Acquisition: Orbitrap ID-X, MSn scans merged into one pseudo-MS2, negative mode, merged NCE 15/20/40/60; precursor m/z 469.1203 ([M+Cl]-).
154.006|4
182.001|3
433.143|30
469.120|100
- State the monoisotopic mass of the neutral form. 434.1521
- Which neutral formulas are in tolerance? C18H30ClF3O4S (+0.8 ppm), C13H25ClF6N4O3 (-2.4 ppm), C21H24ClFN4O3 (-2.8 ppm); 113 CHNOPSFCl formulas within 5 ppm
- Based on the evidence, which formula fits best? C21H24ClFN4O3
- Peak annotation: 433.143 C21H23ClFN4O3-, 154.006 C7H5ClNO-
- Neutral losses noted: ClH (hydrogen chloride) to 433.143
- Calculate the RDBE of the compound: 11
- Name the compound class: N-phenylureas
- Candidate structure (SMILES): c1c(Cl)ccc(OCC(=O)N2CCN(Cc3ccc(F)cc3)CC2C)c1NC(N)=O
